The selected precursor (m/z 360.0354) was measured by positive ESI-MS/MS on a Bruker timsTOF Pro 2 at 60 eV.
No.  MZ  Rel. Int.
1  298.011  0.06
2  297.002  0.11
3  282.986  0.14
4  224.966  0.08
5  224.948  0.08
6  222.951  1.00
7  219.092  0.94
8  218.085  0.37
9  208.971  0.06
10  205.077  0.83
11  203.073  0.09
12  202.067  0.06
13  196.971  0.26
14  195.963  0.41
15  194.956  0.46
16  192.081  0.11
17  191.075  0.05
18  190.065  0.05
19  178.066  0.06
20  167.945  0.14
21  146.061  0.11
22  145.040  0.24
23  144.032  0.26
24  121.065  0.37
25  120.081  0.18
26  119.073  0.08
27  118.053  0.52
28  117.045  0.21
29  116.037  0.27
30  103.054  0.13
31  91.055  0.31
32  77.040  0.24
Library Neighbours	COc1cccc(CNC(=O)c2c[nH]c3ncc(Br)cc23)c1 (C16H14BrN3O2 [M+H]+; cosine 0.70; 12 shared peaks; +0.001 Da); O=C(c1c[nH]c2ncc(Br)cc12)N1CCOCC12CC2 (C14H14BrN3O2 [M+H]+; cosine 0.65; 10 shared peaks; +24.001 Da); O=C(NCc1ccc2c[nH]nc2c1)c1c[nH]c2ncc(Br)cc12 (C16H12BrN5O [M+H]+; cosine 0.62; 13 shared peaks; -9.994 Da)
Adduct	[M+H]+
Formula	C16H14BrN3O2
Fragments	222.951 C8H4BrN2O+, 194.956 C7H4BrN2+, 118.053 C7H6N2+
Groups	amide; alcohol; benzene ring; pyridine; aryl bromide
Smiles	O=C(NCc1cccc(CO)c1)c1c[nH]c2ncc(Br)cc12
